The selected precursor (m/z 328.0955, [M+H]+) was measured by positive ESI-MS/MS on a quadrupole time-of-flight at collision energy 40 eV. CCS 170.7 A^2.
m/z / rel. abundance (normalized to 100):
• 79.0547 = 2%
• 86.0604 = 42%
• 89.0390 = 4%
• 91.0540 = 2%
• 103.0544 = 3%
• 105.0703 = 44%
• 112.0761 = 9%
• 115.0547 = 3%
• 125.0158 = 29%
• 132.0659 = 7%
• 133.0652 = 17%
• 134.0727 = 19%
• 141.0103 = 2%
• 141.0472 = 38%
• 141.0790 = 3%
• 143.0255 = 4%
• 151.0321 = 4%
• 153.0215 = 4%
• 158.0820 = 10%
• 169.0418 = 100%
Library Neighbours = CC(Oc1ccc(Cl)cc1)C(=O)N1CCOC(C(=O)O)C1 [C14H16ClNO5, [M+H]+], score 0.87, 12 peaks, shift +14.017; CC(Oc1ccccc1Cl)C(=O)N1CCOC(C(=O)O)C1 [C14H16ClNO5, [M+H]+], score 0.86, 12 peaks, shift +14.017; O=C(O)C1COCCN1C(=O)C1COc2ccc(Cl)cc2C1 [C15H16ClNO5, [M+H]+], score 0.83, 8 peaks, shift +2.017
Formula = C15H18ClNO5
Groups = carboxylic acid; amide; benzene ring; morpholine; aryl chloride
Name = 4-[2-(2-chloro-5-methylphenoxy)propanoyl]morpholine-3-carboxylic acid
Smiles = Cc1ccc(Cl)c(OC(C)C(=O)N2CCOCC2C(=O)O)c1
